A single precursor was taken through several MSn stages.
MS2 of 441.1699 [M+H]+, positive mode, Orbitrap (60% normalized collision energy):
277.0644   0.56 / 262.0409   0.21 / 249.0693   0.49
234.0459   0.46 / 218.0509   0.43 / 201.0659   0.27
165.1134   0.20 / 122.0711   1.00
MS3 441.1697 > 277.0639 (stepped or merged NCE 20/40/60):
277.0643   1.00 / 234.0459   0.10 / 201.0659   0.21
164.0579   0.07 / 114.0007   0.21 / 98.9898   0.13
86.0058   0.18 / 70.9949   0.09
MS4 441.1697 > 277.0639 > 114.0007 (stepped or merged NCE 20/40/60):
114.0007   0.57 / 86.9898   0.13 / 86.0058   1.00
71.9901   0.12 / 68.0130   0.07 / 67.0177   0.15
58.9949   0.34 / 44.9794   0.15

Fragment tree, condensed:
C21H25N6O3S+ -(C8H12N4)-> C13H13N2O3S+
Question: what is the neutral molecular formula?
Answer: C21H24N6O3S
Question: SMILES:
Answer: COc1ccc(OC)c(Nc2nc(CC(=O)N3CCN(c4ncccn4)CC3)cs2)c1
